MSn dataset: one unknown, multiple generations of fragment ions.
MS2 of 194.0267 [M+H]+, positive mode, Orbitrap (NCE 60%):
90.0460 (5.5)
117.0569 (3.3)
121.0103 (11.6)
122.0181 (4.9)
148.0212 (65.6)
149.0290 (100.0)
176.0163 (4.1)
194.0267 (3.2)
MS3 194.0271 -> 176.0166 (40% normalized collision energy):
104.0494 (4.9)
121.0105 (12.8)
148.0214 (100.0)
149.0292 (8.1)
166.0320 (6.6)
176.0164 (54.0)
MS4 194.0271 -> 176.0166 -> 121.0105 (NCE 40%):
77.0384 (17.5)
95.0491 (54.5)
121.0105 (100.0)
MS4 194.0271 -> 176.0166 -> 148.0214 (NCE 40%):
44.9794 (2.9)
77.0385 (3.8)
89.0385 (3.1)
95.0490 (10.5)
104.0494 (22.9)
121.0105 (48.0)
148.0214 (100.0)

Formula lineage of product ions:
C9H8NO2S+ -(H2O)-> C9H6NOS+ -(C2HNO)-> C7H5S+
C9H8NO2S+ -(H2O)-> C9H6NOS+ -(CO)-> C8H6NS+
Q: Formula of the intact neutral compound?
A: C9H7NO2S
Q: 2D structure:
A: O=C(O)Cc1ccc2ncsc2c1
